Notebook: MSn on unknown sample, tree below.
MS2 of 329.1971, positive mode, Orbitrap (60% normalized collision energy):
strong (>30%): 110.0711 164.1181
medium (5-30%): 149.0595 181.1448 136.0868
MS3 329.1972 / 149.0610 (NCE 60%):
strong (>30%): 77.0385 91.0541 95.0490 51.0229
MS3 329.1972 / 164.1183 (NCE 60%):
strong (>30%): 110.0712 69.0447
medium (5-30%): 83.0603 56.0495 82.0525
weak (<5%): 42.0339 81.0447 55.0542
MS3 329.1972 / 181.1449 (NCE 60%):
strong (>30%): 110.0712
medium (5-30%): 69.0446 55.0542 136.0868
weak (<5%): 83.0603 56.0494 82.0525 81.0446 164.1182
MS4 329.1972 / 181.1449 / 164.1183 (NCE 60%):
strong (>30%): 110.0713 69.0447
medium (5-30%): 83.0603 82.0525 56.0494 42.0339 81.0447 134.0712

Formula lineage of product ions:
C18H25N4O2+, minus C9H11NO2 gives C9H14N3+
C18H25N4O2+, minus C9H8O2 gives C9H17N4+, minus H3N gives C9H14N3+
Adduct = [M+H]+
Formula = C18H24N4O2
Smiles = N(C(=O)c1cc(CC)ccc1O)C1CCN(c2nccn2C)CC1
